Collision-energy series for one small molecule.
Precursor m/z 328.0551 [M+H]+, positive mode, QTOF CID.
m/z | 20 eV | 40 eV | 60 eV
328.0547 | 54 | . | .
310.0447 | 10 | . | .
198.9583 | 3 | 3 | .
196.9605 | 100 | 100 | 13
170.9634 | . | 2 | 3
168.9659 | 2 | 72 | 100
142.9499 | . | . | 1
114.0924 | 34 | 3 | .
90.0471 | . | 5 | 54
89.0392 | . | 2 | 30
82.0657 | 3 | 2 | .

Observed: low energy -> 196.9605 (C8H6BrO+) base peak; high energy -> 168.9659 (C7H6Br+) base peak.
FRAGMENTS	310.0447 C14H17BrNO2+, 196.9605 C8H6BrO+, 168.9659 C7H6Br+, 114.0924 C6H12NO+, 90.0471 C7H6+, 89.0392 C7H5+
FORMULA	C14H18BrNO3
SMILES	COC1CC(CO)N(C(=O)c2cccc(Br)c2C)C1
